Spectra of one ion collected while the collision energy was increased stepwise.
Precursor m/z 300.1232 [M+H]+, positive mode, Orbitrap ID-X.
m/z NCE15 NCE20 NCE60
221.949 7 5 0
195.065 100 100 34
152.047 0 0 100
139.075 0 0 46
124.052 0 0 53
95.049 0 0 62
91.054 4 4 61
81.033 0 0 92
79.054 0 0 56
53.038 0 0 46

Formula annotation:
C17H17NO4
SMILES:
O=C(O)CC(NC(=O)OCc1ccccc1)c1ccccc1
